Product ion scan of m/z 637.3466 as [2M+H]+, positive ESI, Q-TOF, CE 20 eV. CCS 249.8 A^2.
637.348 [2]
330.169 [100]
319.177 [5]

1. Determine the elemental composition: C16H22N4O3
2. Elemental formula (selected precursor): C32H45N8O6+
